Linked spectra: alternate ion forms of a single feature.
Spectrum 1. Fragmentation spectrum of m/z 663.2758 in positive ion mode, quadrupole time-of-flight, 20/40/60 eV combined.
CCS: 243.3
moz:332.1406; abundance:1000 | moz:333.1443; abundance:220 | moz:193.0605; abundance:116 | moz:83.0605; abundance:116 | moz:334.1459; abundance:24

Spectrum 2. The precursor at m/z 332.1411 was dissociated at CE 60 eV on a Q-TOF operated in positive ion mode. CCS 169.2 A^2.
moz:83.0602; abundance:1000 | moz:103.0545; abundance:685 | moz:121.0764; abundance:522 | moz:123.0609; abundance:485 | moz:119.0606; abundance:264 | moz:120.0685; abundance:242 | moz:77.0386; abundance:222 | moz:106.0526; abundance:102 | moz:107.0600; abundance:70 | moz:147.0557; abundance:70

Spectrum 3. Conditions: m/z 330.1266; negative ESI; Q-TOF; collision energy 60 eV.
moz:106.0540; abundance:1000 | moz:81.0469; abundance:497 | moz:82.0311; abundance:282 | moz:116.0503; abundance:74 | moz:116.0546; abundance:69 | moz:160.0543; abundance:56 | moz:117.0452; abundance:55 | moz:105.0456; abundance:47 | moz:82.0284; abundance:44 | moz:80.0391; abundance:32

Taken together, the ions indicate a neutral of 331.1343 from 663.2758 as [2M+H]+, 331.1338 from 332.1411 as [M+H]+, 331.1339 from 330.1266 as [M-H]-.
1. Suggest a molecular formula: C17H18FN3O3
2. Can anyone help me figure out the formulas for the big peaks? from the [M+H]+ precursor, 123.0609 C8H8F+; 121.0764 C7H9N2+; 119.0606 C7H7N2+; 103.0545 C8H7+; 83.0602 C4H7N2+
3. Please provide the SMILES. Cn1ccnc1C1C(C(=O)O)CC(=O)N1CCc1ccccc1F
4. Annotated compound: 1-[2-(2-fluorophenyl)ethyl]-2-(1-methyl-1H-imidazol-2-yl)-5-oxopyrrolidine-3-carboxylic acid
